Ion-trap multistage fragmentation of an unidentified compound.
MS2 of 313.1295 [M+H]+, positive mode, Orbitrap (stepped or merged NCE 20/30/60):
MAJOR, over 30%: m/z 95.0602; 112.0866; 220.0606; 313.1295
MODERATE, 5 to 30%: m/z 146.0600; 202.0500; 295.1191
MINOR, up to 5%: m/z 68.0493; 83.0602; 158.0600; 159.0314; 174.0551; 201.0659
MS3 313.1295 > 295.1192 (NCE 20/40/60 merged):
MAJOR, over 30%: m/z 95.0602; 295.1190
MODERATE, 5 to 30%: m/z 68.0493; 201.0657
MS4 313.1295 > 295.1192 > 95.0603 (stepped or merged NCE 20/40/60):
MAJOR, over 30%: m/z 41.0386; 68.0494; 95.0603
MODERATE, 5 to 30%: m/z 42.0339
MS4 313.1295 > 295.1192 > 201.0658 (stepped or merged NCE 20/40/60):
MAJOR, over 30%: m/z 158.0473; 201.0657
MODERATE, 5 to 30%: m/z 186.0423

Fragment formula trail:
C16H17N4O3+ -(H2O)-> C16H15N4O2+ -(C11H8N2O2)-> C5H7N2+
C16H17N4O3+ -(H2O)-> C16H15N4O2+ -(C5H6N2)-> C11H9N2O2+
- Which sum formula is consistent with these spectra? C16H16N4O3
- Structure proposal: COc1ccc2c(=O)c(C(=O)NCCc3cnc[nH]3)c[nH]c2c1
